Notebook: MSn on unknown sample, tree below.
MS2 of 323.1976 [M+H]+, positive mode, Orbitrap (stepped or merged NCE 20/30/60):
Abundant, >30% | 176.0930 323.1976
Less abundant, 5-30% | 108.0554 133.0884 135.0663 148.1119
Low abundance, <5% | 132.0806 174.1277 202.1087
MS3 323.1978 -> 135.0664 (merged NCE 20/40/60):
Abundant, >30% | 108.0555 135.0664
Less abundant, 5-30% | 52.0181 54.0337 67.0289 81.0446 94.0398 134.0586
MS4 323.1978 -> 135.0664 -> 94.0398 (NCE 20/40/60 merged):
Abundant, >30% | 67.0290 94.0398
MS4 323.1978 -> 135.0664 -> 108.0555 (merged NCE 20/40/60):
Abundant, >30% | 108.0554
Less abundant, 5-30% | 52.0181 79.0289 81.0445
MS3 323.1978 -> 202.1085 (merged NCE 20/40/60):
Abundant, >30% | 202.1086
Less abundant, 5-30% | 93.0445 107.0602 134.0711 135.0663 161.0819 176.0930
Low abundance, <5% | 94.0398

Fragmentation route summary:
C18H23N6+ -(C12H16N2)-> C6H7N4+ -(C2H3N)-> C4H4N3+
C18H23N6+ -(C12H16N2)-> C6H7N4+ -(CHN)-> C5H6N3+
C18H23N6+ -(C8H11N)-> C10H12N5+
{"formula": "C18H22N6", "smiles": "Cc1cccc(N2CCN(c3nccn4c(C)nnc34)CC2)c1C"}
